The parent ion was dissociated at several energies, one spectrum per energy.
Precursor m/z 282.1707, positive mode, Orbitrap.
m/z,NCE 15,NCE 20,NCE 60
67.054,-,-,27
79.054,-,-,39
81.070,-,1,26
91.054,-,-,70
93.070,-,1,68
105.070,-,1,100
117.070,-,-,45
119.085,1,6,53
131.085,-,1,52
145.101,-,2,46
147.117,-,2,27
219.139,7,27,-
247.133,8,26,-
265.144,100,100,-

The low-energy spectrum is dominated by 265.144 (C15H21O4+), the high-energy spectrum by 105.070 (C8H9+).
1. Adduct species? [M+NH4]+
2. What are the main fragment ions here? 265.144 C15H21O4+; 247.133 C15H19O3+; 219.139 C14H19O2+; 147.117 C11H15+; 145.101 C11H13+; 131.085 C10H11+; 119.085 C9H11+; 117.070 C9H9+
3. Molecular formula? C15H20O4
4. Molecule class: Lipids and lipid-like molecules > Prenol lipids > Terpene lactones
5. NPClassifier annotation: Terpenoids > Sesquiterpenoids
6. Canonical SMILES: C1(=O)OC(CC(C)=CCC2COC(=O)C2=C)CC1C
7. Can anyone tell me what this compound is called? (4R)-3-methylidene-4-[(E)-3-methyl-4-(4-methyl-5-oxooxolan-2-yl)but-2-enyl]oxolan-2-one
